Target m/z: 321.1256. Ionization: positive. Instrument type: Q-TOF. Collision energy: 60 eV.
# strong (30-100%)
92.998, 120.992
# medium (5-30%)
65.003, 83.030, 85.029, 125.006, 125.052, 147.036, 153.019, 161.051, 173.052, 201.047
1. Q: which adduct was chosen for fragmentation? [M+H]+
2. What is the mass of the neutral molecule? 320.1172
3. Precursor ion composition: C16H18FN2O4+
4. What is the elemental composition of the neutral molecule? C16H17FN2O4
5. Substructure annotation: ester; amide; methoxy; aniline nitrogen; benzene ring; furan; aryl fluoride
6. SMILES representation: COC(=O)c1coc(C(=O)Nc2ccc(F)cc2NC(C)C)c1
